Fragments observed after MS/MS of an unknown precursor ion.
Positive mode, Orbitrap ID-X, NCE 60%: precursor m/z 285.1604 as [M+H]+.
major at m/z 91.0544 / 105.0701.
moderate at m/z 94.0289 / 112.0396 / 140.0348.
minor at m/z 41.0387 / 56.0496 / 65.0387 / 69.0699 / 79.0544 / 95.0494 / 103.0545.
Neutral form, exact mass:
284.1525
Proposed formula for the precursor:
C17H21N2O2+
Annotate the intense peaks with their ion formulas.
94.0289 C5H4NO+, 91.0544 C7H7+, 79.0544 C6H7+, 69.0699 C5H9+
What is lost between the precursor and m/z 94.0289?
C12H17NO
Fingerprint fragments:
91.0544 = benzyl/tropylium
Neutral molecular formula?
C17H20N2O2
In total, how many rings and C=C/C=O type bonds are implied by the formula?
9
Please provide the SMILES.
CC(C)(C)C(NC(=O)c1cccc(=O)[nH]1)c1ccccc1
